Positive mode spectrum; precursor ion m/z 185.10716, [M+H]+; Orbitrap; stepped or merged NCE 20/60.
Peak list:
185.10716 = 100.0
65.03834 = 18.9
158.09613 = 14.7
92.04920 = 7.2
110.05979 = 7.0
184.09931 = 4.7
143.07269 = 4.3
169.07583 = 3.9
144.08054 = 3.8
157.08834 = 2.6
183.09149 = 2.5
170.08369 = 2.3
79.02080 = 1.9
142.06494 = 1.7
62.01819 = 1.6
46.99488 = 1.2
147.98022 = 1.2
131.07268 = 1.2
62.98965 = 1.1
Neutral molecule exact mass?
184.1000
Proposed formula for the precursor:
C12H13N2+
Assigned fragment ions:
184.09931 C12H12N2+; 169.07583 C11H9N2+; 92.04920 C6H6N+
Which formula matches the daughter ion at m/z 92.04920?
C6H6N+
Proposed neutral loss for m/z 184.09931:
H
Provide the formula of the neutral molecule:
C12H12N2
What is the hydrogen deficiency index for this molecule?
8
Which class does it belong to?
Pyridines and derivatives / Bipyridines and oligopyridines
Substructure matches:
pyridine
Q: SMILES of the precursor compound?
Cc1ccc(-c2ccc(C)cn2)nc1
Proper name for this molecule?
5,5'-Dimethyl-2,2'-bipyridine
